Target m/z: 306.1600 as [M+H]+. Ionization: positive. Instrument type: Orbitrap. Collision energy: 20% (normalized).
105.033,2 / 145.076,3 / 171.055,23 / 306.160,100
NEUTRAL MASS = 305.1528
FORMULA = C19H19N3O
PRECURSOR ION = C19H20N3O+
FRAGMENTS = 171.055 C10H7N2O+
RDBE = 12
SMILES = CCc1cccc(C)c1NC(=O)c1ccc(-n2cccn2)cc1
